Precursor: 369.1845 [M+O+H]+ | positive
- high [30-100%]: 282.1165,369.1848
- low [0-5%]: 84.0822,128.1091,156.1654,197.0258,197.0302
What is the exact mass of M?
352.1821
Candidate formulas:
C18H28N2O3S (+0.7 ppm), C15H26F6O2 (-3.9 ppm), C14H27F2N4O2P (-4.7 ppm), C17H31Cl2FN2 (-7.2 ppm), C10H25ClN10O2 (-7.8 ppm); 45 CHNOPSFCl formulas within 10 ppm
Top-ranked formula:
C18H28N2O3S
What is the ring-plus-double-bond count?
6
Tentative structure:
CCN(CCCN1CCCC1)C(=O)c1ccc(C)c(S(C)(=O)=O)c1
Best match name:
N-ethyl-3-methanesulfonyl-4-methyl-N-[3-(pyrrolidin-1-yl)propyl]benzamide
Instrument:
Bruker timsTOF Pro 2
Which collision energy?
20 eV
CCS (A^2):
191.9
